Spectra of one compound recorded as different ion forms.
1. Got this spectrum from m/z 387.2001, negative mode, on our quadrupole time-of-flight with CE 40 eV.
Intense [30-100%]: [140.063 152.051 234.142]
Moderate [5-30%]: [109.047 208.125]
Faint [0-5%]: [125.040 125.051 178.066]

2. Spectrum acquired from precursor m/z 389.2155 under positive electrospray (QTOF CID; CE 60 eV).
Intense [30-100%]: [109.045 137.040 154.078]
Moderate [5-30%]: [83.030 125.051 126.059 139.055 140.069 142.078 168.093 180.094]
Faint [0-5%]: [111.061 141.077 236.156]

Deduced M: 388.2074 from 387.2001 as [M-H]-; 388.2082 from 389.2155 as [M+H]+.
Question: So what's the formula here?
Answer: C21H26F2N4O
Question: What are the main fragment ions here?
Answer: from the [M-H]- precursor, 234.142 C13H17FN3-; 208.125 C11H15FN3-; 152.051 C8H7FNO-; 140.063 C6H7FN3-
Question: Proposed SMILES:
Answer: CCc1ncnc(N2CCC(C(C)NC(=O)c3ccc(F)c(C)c3)CC2)c1F
